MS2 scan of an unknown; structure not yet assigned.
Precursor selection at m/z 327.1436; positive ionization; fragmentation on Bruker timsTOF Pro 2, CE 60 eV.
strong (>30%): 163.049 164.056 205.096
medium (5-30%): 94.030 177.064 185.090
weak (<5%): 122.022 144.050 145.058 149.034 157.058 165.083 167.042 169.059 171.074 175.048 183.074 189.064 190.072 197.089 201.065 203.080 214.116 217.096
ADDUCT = [M+H]+
FORMULA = C15H17F3N4O
GROUPS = amide; piperidine; imidazole; trifluoromethyl
SMILES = Cn1cc(C(F)(F)F)nc1C1CCCN(C(=O)c2ccc[nH]2)C1
